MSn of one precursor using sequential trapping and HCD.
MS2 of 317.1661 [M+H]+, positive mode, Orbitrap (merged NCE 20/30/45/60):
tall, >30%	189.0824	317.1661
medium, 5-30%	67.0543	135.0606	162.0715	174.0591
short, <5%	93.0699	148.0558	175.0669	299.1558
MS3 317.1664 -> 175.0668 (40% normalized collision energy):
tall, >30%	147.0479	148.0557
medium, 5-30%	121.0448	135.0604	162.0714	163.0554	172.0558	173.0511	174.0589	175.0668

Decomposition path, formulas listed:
C18H22FN2O2+ -(C8H14O2)-> C10H8FN2+
Which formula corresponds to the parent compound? C18H21FN2O2
Classification: Isoindoles
Best-matching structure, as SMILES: OC(CC1c2c(F)cccc2-c2cncn21)C1CCC(O)CC1
